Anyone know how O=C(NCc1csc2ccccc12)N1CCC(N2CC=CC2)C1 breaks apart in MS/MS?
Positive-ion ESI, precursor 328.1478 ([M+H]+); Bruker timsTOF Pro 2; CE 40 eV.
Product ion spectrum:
#m/z  rel_int  Ion
111.091  2.2  C6H11N2+
137.071  12.5  C7H9N2O+
147.027  100.0  C9H7S+
149.023  5.1
165.103  5.4  C9H13N2O+
Ion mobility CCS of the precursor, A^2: 169.3
